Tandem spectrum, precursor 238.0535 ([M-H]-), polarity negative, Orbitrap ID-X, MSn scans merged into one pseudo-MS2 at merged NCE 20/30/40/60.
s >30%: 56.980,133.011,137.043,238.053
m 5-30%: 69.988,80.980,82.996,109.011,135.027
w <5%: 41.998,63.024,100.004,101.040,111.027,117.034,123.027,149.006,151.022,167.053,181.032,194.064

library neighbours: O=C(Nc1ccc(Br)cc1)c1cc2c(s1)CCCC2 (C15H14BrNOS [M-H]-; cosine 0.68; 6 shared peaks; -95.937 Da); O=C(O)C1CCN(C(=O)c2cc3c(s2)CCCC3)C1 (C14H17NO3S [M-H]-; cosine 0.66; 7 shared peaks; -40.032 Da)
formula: C11H13NO3S
fragments: 194.064 C10H12NOS-; 137.043 C8H9S-; 135.027 C8H7S-; 133.011 C8H5S-; 109.011 C6H5S-; 100.004 C3H2NO3-; 82.996 C4H3S-; 80.980 C4HS-
smiles: O=C(O)CNC(=O)c1cc2c(s1)CCCC2
